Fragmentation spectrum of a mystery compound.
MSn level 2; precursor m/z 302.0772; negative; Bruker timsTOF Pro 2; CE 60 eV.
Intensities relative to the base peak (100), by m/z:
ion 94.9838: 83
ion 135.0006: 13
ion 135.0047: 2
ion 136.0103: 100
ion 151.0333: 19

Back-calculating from [M-H]-, 302.0772 + 1.0073 yields a neutral mass of 303.0845 Da.
Mass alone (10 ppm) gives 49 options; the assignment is C15H14FN3OS, error +1.0 ppm, RDBE 10.
Peak-by-peak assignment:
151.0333 C7H7N2S-, loss of C8H6FNO
136.0103 C6H4N2S-, loss of C9H9FNO
135.0006 C6H3N2S-, loss of C9H10FNO
Note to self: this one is Cc1nn(C)c2sc(C(=O)NCc3ccc(F)cc3)cc12, C15H14FN3OS.
